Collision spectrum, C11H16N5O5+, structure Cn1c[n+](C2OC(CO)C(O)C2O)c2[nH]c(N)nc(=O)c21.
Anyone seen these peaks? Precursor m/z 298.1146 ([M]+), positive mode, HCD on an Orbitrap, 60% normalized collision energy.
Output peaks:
**tall** 166.0726 [C6H8N5O+], 167.0566
**medium** 124.0505, 142.0611, 149.0459 [C6H5N4O+]
